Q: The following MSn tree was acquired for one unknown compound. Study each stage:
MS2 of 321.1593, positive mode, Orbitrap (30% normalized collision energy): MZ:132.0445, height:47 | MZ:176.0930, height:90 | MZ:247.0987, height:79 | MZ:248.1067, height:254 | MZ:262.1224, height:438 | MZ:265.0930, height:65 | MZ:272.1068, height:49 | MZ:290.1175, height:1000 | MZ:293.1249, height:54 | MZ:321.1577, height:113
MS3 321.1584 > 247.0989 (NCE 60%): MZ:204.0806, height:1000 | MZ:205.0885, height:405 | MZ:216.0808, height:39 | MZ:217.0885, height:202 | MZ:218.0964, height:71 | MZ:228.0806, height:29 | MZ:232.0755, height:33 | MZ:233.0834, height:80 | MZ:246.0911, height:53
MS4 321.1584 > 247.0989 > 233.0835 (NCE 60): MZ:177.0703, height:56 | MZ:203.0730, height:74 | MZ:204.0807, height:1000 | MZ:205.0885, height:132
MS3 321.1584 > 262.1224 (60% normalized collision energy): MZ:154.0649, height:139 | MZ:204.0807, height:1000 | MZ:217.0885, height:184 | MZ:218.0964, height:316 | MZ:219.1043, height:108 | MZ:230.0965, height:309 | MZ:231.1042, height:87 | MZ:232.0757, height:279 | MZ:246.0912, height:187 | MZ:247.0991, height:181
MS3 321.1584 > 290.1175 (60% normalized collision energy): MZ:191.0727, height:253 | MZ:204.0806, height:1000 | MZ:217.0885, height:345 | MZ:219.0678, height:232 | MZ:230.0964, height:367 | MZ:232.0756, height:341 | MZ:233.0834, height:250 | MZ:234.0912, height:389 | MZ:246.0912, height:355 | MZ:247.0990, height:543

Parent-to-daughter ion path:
C20H21N2O2+ -(C3H8NO)-> C17H13NO+ -(CH2)-> C16H11NO+
C20H21N2O2+ -(C2H5NO)-> C18H16NO+
C20H21N2O2+ -(CH5N)-> C19H16NO2+
ADDUCT: [M+H]+
FORMULA: C20H20N2O2
SMILES: COc1cccc(-c2[nH]c3ccccc3c2C2CCC(=O)N2C)c1
